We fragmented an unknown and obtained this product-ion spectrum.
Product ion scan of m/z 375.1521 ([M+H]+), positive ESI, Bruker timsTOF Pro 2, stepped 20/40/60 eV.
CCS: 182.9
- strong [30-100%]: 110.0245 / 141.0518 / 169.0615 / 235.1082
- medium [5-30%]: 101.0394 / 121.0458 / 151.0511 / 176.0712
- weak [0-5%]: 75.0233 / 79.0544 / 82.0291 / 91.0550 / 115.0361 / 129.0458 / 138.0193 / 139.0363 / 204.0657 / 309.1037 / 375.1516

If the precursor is [M+H]+, then M = 375.1521 - 1.0073 = 374.1448 Da.
Taking C20H20F2N2O3 from the 101 candidates at 10 ppm (+1.7 ppm error, RDBE 11).
Working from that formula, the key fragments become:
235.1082 C12H15N2O3+, loss of C8H6F2
204.0657 C11H10NO3+, loss of C9H11F2N
169.0615 C7H9N2O3+, loss of C13H12F2
141.0518 C8H7F2+, loss of C12H14N2O3
82.0291 C4H4NO+, loss of C16H17F2NO2
Interpreted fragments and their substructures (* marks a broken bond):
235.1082 *N(C)C(=O)CN1C(=O)C2C3C=CC(C3)C2C1=O
204.0657 *C(=O)CN1C(=O)C2C3C=CC(C3)C2C1=O
141.0518 *C(C)c1ccc(F)c(F)c1
82.0291 *C(=O)N(C)C(*)C
Conclusion: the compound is CC(c1ccc(F)c(F)c1)N(C)C(=O)CN1C(=O)C2C3C=CC(C3)C2C1=O, formula C20H20F2N2O3.
